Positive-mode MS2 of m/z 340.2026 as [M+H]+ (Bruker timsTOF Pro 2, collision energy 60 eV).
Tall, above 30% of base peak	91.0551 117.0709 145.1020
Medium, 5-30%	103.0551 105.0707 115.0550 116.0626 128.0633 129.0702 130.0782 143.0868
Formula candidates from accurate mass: C20H25N3O2 (+1.9 ppm), C18H30NO3P (-3.0 ppm), C15H25F4N3O (+5.7 ppm); 29 CHNOPSFCl formulas within 10 ppm. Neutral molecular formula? C20H25N3O2. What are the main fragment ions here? 145.1020 C11H13+, 130.0782 C10H10+, 117.0709 C9H9+, 105.0707 C8H9+, 91.0551 C7H7+. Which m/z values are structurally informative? 91.0551 = benzyl/tropylium. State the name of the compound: 1-(1-methyl-1,2,3,4-tetrahydronaphthalene-1-carbonyl)-4-(3-methyl-1,2,4-oxadiazol-5-yl)piperidine. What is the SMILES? Cc1noc(C2CCN(C(=O)C3(C)CCCc4ccccc43)CC2)n1.
